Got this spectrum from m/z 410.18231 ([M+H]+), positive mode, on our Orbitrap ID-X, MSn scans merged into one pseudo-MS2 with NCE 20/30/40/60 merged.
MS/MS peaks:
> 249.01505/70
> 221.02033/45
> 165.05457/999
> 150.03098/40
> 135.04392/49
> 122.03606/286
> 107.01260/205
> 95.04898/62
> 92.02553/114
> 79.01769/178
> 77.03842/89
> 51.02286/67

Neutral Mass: 409.1750
Candidate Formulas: C21H23N5O4 (+0.1 ppm), C13H25ClFN9O3 (-0.6 ppm), C15H28ClF4N3O3 (-1.2 ppm), C22H24FN5S (+3.4 ppm), C14H25F6N5S (+3.8 ppm); 55 CHNOPSFCl formulas within 5 ppm
Formula: C21H23N5O4
Fragments: 165.05457 C9H9O3+, 122.03606 C7H6O2+, 92.02553 C6H4O+
Groups: amide, methoxy, benzene ring, pyrazole, pyrimidine
Smiles: COc1ccc(C(=O)Nc2cc(C3CC3)nn2-c2nc(=O)c(C)c(C)[nH]2)c(OC)c1
